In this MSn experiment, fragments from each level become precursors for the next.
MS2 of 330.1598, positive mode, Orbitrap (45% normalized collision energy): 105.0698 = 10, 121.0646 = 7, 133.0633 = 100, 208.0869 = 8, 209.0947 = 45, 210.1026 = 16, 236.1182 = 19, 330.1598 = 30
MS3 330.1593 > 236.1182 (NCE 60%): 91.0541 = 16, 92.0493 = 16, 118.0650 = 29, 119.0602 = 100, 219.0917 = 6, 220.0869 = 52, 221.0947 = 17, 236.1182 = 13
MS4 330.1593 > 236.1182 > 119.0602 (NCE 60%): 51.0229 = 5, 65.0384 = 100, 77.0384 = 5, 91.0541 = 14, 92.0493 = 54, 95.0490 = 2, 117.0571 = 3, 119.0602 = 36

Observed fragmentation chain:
C21H20N3O+ -(C6H6O)-> C15H14N3+ -(C8H7N)-> C7H7N2+
{"adduct": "[M+H]+", "formula": "C21H19N3O", "smiles": "c1ccc(Nc2nc3ccccc3n2CCOc2ccccc2)cc1"}
